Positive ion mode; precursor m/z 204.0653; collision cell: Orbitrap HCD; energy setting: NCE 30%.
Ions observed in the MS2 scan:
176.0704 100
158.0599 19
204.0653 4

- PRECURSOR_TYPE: [M+H]+
- What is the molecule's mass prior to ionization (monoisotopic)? 203.0582
- What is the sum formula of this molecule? C11H9NO3
- Formula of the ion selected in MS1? C11H10NO3+
- What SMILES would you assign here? COc1ccc2nc(C(=O)O)ccc2c1
